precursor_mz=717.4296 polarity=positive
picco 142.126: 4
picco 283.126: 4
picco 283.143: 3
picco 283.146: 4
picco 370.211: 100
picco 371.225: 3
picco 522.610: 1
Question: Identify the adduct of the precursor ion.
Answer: [2M+Na]+
Question: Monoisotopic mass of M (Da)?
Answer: 347.2209
Question: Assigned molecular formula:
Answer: C19H29N3O3
Question: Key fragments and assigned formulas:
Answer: 370.211 C19H29N3NaO3+, 283.143 C15H20N2NaO2+
Question: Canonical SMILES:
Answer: c1cccc2c1N(CC(=O)NCC(C)(C)N1CCOCC1)CC(O)C2
Question: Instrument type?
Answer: Bruker timsTOF Pro 2
Question: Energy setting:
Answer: 60 eV
